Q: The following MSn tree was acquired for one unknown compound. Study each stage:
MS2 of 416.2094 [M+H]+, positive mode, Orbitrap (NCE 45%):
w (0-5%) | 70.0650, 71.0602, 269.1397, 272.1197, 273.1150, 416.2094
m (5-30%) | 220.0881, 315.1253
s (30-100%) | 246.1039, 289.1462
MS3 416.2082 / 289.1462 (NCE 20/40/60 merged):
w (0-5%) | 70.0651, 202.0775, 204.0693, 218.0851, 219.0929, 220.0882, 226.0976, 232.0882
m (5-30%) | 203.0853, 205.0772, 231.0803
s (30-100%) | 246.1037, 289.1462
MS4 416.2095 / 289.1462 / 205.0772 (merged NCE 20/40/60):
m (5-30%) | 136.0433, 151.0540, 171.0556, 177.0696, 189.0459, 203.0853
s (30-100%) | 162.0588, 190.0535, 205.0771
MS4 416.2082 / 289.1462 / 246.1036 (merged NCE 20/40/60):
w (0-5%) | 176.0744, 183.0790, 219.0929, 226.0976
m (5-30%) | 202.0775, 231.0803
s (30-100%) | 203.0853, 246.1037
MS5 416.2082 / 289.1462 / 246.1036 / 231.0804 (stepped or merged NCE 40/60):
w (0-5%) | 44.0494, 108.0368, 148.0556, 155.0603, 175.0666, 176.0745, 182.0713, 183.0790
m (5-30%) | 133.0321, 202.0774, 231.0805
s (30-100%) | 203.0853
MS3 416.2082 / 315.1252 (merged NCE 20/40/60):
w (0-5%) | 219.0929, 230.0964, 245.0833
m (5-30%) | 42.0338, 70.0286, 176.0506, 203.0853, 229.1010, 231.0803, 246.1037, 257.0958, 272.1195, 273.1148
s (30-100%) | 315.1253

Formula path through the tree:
C21H27FN5O3+, minus C6H9NO2 gives C15H18FN4O+, minus C4H8N2 gives C11H10FN2O+
C21H27FN5O3+, minus C6H9NO2 gives C15H18FN4O+, minus C2H5N gives C13H13FN3O+, minus CH3 gives C12H10FN3O+
C21H27FN5O3+, minus C5H11NO gives C16H16FN4O2+
Question: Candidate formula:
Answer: C21H26FN5O3
Question: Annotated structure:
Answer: COc1ccc(-c2ncnc(N3CCN(C(=O)NC4CCOCC4)CC3)c2F)cc1
Question: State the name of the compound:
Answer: 4-[5-Fluoro-6-(4-methoxyphenyl)pyrimidin-4-yl]-N-(oxan-4-yl)piperazine-1-carboxamide
